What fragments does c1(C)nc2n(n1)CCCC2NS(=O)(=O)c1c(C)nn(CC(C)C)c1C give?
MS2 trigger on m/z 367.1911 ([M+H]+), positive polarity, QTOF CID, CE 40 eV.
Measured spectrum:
strong (>30%): 136.0878 [C7H10N3+] 215.0855 [C9H15N2O2S+] 159.0231
medium (5-30%): 151.1237 [C9H15N2+] 68.0497 [C4H6N+]
weak (<5%): 217.0825 167.1186 98.0971 69.0449 153.1388 [C9H17N2+] 95.0615 [C5H7N2+] 97.0766 [C5H9N2+]
CCS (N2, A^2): 190.0
